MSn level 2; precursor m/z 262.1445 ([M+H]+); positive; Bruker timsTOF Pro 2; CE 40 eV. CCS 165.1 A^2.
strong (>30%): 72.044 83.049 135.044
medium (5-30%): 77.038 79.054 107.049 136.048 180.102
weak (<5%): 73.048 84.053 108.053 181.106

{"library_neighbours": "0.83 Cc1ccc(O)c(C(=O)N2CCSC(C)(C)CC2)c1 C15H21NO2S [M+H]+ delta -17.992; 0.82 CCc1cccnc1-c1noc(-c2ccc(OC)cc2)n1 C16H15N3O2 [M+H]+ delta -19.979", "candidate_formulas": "C12H20FNO4 (-1.6 ppm), C15H19NO3 (+2.8 ppm), C8H16FN7O2 (+8.7 ppm); 9 CHNOPSFCl formulas within 10 ppm", "formula": "C15H19NO3", "fragments": "135.044 C8H7O2+, 83.049 C5H7O+, 72.044 C3H6NO+", "groups": "ester, amide, benzene ring", "smiles": "c1(C(=O)N(C)C)ccc(C)c(OC(=O)C2CC2C)c1"}
